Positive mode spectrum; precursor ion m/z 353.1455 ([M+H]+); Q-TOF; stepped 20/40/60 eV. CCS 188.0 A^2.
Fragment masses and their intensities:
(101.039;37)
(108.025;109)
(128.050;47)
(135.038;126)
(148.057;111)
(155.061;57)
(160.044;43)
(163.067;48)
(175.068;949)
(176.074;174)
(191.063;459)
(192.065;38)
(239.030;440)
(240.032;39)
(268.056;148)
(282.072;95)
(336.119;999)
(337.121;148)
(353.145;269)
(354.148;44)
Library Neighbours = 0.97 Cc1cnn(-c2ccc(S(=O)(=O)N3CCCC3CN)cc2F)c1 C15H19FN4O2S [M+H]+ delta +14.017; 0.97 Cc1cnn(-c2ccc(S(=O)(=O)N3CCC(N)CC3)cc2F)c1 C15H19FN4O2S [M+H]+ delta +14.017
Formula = C16H21FN4O2S
Neutral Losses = H3N (ammonia) to 336.119
Groups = primary amine, sulfonamide, benzene ring, piperidine, pyrazole, aryl fluoride
Smiles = Cc1cnn(-c2ccc(S(=O)(=O)N3CCC(N)CC3C)cc2F)c1
